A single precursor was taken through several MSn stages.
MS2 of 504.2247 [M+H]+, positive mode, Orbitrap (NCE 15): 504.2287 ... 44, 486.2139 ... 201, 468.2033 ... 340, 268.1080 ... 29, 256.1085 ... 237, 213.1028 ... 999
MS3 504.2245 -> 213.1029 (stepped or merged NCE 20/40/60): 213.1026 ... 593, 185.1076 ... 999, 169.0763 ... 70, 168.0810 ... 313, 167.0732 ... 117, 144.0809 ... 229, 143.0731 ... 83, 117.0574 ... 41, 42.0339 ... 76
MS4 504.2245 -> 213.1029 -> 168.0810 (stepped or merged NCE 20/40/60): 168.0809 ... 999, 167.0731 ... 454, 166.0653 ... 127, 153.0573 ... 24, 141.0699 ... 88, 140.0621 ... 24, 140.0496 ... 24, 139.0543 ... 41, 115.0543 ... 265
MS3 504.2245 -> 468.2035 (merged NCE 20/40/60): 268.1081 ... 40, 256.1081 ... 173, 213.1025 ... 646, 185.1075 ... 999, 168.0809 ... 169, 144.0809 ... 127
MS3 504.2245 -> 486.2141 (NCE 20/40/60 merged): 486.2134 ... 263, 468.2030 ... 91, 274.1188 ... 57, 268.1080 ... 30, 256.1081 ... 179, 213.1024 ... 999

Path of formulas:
C27H30N5O5+ -(C14H17N3O4)-> C13H13N2O+ -(CH3NO)-> C12H10N+
C27H30N5O5+ -(H4O2)-> C27H26N5O3+
C27H30N5O5+ -(H2O)-> C27H28N5O4+
{"formula": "C27H29N5O5", "class": "Organoheterocyclic compounds > Diazanaphthalenes > Benzodiazines", "smiles": "CC(C)C1(O)NC(=O)C(CC2(O)c3ccccc3N3C(=O)C(C)(C)NC32)n2c1nc1ccccc1c2=O", "name": "Scequinadoline I"}
